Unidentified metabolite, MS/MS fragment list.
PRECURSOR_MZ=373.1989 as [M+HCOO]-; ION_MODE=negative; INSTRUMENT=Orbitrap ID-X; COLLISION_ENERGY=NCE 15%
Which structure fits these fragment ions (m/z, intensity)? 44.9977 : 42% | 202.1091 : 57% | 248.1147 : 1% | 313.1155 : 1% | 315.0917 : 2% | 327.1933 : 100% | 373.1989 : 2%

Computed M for [M+HCOO]-: 373.1989 - 44.9982 = 328.2007
Mass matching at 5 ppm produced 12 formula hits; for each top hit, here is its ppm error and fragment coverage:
C9H28N8O3S +0.6 ppm, 99%
C22H26F2 +1.3 ppm, 70%
C17H24N6O -1.4 ppm, 99%
C16H28N2O5 +2.7 ppm, 99%
C14H30F2N2O2S +3.3 ppm, 99%
The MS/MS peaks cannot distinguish C17H24N6O from C16H28N2O5. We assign C17H24N6O (-1.4 ppm error, RDBE 9).
Main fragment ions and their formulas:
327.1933 C17H23N6O-, loss of formic acid from the adduct (CH2O2)
202.1091 C10H12N5-, loss of C8H13NO3
Fragment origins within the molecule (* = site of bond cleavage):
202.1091 *N1CCC(Nc2ccc3nccn3n2)C1
Result: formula C17H24N6O, SMILES CC1CCCC1NC(=O)N1CCC(Nc2ccc3nccn3n2)C1
